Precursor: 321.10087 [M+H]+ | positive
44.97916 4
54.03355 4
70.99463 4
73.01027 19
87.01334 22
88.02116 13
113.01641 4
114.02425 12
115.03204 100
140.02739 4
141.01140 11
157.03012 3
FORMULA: C14H16N4O3S
FRAGMENTS: 157.03012 C5H7N3OS+, 141.01140 C5H5N2OS+, 140.02739 C5H6N3S+, 115.03204 C4H7N2S+, 114.02425 C4H6N2S+, 113.01641 C4H5N2S+
SMILES: COc1cccc(C=NNC(=O)c2sc(N)nc2C)c1OC
INSTRUMENT: Orbitrap ID-X
COLLISION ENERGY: NCE 60%
